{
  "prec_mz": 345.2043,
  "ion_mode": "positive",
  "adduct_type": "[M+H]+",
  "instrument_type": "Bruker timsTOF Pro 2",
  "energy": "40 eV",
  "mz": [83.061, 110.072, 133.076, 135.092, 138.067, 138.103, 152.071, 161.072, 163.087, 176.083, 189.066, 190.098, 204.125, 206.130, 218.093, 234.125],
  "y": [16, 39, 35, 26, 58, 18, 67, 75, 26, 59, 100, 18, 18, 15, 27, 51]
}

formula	C17H24N6O2
smiles	c1(C2C(C(=O)N(C)c3ccn(C)n3)CCC(=O)N2CC)nccn1C
